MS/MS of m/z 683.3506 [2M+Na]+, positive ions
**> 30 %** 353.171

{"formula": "C16H22N6O2", "fragments": "353.171 C16H22N6NaO2+", "instrument": "Bruker timsTOF Pro 2", "collision_energy": "60 eV", "ccs": "252.2"}
